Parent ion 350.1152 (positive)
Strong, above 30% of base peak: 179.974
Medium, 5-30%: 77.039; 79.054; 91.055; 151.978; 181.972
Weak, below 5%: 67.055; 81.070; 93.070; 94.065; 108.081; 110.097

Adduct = [M+H]+
Formula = C14H18F3N3O2S
Fragments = 179.974 C5HF3NOS+; 151.978 C4HF3NS+; 91.055 C7H7+; 79.054 C6H7+; 77.039 C6H5+
Smiles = NCC1CN(C(=O)c2csc(C(F)(F)F)n2)CC12CCOCC2
Name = 1-{2-[2-(trifluoromethyl)-1,3-thiazole-4-carbonyl]-8-oxa-2-azaspiro[4.5]decan-4-yl}methanamine
Instrument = Bruker timsTOF Pro 2
Collision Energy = 60 eV
Ccs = 174.8
